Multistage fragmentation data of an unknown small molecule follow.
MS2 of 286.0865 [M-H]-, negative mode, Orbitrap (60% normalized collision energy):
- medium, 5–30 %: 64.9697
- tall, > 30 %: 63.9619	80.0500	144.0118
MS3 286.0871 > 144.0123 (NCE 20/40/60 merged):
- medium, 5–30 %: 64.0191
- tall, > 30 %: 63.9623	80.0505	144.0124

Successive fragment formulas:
C11H16N3O4S- -(C6H10N2O2)-> C5H6NO2S-
formula	C11H17N3O4S
smiles	C(=O)(NC)c1cc(S(=O)(=O)N2CC(CO)C2)cn1C
